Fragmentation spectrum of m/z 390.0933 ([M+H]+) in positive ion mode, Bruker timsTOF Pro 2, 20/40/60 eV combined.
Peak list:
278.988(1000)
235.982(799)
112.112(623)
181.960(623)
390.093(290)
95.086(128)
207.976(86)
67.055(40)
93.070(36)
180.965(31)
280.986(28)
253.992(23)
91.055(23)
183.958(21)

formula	C17H20BrN5O
groups	urea; benzene ring; aryl bromide
smiles	O=C(NCc1nc(-c2ccc(Br)cc2)n[nH]1)N1CC(CC2CC2)C1
name	N-{[3-(4-bromophenyl)-1H-1,2,4-triazol-5-yl]methyl}-3-(cyclopropylmethyl)azetidine-1-carboxamide
